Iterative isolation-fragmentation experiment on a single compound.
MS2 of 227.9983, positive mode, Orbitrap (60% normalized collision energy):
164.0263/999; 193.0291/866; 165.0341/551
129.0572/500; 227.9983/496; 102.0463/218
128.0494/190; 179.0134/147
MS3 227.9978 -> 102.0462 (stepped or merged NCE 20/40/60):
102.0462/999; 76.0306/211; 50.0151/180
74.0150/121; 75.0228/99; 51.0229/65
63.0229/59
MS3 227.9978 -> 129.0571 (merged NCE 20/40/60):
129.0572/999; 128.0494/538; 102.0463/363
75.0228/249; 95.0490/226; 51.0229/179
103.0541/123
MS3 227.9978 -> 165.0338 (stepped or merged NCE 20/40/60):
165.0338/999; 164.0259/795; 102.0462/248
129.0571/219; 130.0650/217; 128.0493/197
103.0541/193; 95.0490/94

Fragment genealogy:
C10H8Cl2NO+ -(CHCl2O)-> C9H7N+
C10H8Cl2NO+ -(CClO)-> C9H8ClN+
Fragmented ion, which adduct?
[M+H]+
What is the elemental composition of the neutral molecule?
C10H7Cl2NO
How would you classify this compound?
Organoheterocyclic compounds > Quinolines and derivatives > Haloquinolines
Any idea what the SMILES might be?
c1(Cl)cc(Cl)c2ccc(C)nc2c1O
Common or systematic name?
Chlorquinaldol
